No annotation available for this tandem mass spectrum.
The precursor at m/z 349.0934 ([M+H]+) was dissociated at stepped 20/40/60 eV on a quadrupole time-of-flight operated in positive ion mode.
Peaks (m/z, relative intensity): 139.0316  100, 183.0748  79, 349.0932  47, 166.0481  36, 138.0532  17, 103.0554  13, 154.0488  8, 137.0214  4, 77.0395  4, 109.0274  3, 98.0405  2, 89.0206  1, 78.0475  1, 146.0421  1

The [M+H]+ assignment implies a neutral mass of 349.0934 - 1.0073 = 348.0861 Da.
Elemental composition C15H16ClF3N2O2 (+2.5 ppm, RDBE 7), picked from 108 formulas within 10 ppm.
Observed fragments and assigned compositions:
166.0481 C6H7F3NO+, loss of C9H10ClNO
154.0488 C5H7F3NO+, loss of C10H10ClNO
138.0532 C5H7F3N+, loss of C10H10ClNO2
137.0214 C5H4F3O+, loss of C10H13ClN2O
Here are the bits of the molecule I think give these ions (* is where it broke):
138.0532 *C1CN(*)CC1C(F)(F)F
Taken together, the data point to (3S,4S)-1-[2-(2-chloro-3-methylphenyl)acetyl]-4-(trifluoromethyl)pyrrolidine-3-carboxamide (C15H16ClF3N2O2; Cc1cccc(CC(=O)N2CC(C(N)=O)C(C(F)(F)F)C2)c1Cl).
